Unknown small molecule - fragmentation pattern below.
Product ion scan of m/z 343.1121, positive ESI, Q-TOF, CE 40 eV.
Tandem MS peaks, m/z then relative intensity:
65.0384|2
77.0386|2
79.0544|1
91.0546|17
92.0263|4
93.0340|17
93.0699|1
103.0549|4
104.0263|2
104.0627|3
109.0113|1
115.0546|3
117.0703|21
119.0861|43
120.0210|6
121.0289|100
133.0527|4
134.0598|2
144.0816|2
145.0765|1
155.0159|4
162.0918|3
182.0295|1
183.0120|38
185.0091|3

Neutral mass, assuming [M+H]+: 343.1121 - 1.0073 = 342.1048 Da.
Elemental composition C18H18N2O3S (+3.0 ppm, RDBE 11), picked from 90 formulas within 10 ppm.
Fragment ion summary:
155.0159 C7H7O2S+, loss of C11H12N2O
119.0861 C9H11+, loss of C9H8N2O3S
117.0703 C9H9+, loss of C9H10N2O3S
103.0549 C8H7+, loss of C10H12N2O3S
91.0546 C7H7+, loss of C11H12N2O3S; benzyl/tropylium
Structural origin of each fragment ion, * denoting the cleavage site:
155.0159 *c1ccc(S(C)(=O)=O)cc1
119.0861 *Cc1ccccc1CC
117.0703 *Cc1ccccc1CC
103.0549 *c1ccccc1CC
ID: CCc1ccccc1Cc1noc(-c2ccc(S(C)(=O)=O)cc2)n1  FORMULA: C18H18N2O3S
